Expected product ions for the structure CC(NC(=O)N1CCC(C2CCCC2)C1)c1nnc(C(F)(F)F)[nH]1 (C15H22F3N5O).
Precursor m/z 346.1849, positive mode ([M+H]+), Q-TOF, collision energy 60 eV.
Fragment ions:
Major (30-100%): m/z 79.0547 [C6H7+] 81.0702 [C6H9+]
Moderate (5-30%): m/z 67.0547 [C5H7+] 77.0391 [C6H5+] 91.0544 [C7H7+] 93.0706 95.0857 [C7H11+] 96.0812 [C6H10N+] 98.0604 [C5H8NO+] 100.0763 [C5H10NO+] 110.0971 [C7H12N+] 122.0971 138.1277 [C9H16N+] 140.1436 [C9H18N+] 166.1232 [C10H16NO+]
